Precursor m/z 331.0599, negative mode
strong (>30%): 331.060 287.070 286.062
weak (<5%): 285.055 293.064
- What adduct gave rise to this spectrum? [M-H]-
- Which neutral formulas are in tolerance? C15H12F4O4 (0.0 ppm), C14H17ClO7 (+2.7 ppm), C12H13F5O5 (-3.4 ppm), C20H12O5 (-3.9 ppm); 51 CHNOPSFCl formulas within 5 ppm
- From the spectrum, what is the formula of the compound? C20H12O5
- What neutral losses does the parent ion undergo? CO2 (carbon dioxide) to 287.070
- Chemical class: 1-benzopyrans
- Enter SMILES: O=C1OC2(c3ccc(O)cc3Oc3cc(O)ccc32)c2ccccc21
- Assigned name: fluorescein
- MS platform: Orbitrap ID-X
- Energy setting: 20% (normalized)
